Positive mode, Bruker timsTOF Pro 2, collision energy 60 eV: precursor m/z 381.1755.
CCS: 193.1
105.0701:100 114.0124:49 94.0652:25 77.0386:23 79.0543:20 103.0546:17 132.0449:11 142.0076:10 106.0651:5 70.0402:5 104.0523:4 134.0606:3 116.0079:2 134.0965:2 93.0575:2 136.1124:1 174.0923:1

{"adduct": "[M+H]+", "formula": "C21H24N4OS", "fragments": "114.0124 C3H4N3S+, 105.0701 C8H9+, 94.0652 C6H8N+", "diagnostic_ions": "77.0386 = phenyl", "smiles": "CC(C)N(C(=O)CSc1nncn1C(C)c1ccccc1)c1ccccc1", "name": "N-phenyl-2-{[4-(1-phenylethyl)-4H-1,2,4-triazol-3-yl]sulfanyl}-N-(propan-2-yl)acetamide"}
